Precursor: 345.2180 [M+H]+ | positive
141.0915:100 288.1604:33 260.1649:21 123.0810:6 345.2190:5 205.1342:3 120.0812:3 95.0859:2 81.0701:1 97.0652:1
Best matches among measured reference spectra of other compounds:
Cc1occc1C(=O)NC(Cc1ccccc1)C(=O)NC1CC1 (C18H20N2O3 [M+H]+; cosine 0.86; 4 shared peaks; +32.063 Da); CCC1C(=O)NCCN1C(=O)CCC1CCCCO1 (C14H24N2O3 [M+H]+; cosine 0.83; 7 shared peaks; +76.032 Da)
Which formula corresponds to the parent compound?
C20H28N2O3
Characteristic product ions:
120.0812 = phenylalanine immonium
Annotated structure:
O=C(CCC1CCCCO1)NC(Cc1ccccc1)C(=O)NC1CC1
MS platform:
Bruker timsTOF Pro 2
Energy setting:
20 eV
CCS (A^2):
187.4
